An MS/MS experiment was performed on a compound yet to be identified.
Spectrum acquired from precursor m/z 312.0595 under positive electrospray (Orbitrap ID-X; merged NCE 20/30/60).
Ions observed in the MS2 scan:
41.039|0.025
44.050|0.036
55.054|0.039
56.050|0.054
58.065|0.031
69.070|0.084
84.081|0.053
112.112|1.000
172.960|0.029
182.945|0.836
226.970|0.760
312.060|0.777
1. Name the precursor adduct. [M+H]+
2. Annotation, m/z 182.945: C7H4BrO+
3. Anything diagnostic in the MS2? 84.081 = tetrahydropyridinium (piperidine type)
4. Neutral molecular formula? C14H18BrNO2
5. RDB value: 6
6. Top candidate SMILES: O=C(OCCN1CCCCC1)c1ccc(Br)cc1
7. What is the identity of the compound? 2-(piperidin-1-yl)ethyl 4-bromobenzoate
